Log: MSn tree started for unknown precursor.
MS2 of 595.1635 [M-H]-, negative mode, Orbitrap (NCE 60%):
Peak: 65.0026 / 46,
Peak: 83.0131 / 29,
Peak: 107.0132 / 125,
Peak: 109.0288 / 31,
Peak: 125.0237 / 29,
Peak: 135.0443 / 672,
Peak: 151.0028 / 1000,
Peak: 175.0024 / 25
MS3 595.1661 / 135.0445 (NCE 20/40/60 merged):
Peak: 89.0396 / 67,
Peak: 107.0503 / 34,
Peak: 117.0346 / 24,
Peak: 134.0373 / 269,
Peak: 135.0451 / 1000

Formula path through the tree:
C27H31O15-, minus C19H24O13 gives C8H7O2-
Formula	C27H32O15
Np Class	Shikimates and Phenylpropanoids > Flavonoids > Flavanones
Smiles	CC1OC(OC2C(Oc3cc(O)c4c(c3)OC(c3ccc(O)c(O)c3)CC4=O)OC(CO)C(O)C2O)C(O)C(O)C1O
Name	Neoeriocitrin
Main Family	Rutaceae
